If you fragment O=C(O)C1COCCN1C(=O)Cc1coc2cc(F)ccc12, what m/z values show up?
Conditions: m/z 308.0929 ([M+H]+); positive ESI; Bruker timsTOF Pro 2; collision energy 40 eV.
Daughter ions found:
peak_list = {86.060: 606, 101.039: 48, 121.045: 35, 132.066: 118, 149.040: 999}
Collision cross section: 167.2
